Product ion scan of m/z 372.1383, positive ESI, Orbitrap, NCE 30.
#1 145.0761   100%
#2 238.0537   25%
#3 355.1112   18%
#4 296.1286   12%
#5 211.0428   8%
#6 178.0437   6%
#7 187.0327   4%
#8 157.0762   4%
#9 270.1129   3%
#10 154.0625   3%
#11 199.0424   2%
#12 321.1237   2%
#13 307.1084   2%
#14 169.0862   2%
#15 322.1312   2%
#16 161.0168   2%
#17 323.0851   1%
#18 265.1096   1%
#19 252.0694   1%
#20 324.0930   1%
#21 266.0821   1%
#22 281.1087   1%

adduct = [M+H]+
neutral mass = 371.1304
formula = C19H21N3O3S
precursor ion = C19H22N3O3S+
fragments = 355.1112 C19H19N2O3S+, 296.1286 C18H18NO3+, 238.0537 C11H12NO3S+, 178.0437 C8H8N3S+, 145.0761 C9H9N2+
neutral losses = H3N (ammonia) to 355.1112
rdbe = 11
class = Phenol ethers / Anisoles
smiles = COc1cc(C2CC(c3ccccc3)=NN2C(N)=S)cc(OC)c1OC
